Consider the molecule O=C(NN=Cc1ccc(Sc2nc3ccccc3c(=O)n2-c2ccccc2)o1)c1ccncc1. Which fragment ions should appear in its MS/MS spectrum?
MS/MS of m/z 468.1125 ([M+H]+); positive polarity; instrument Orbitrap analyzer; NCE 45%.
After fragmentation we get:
{78.0337 (I=25) <C5H4N+>; 106.0287 (I=100) <C6H4NO+>; 183.0554 (I=19); 184.0394 (I=19); 198.0549 (I=19); 211.0503 (I=10); 214.0610 (I=10) <C11H8N3O2+>; 221.0709 (I=48) <C14H9N2O+>; 253.0429 (I=11) <C14H9N2OS+>; 292.0665 (I=14); 319.0536 (I=12) <C18H11N2O2S+>; 346.0642 (I=15) <C19H12N3O2S+>}
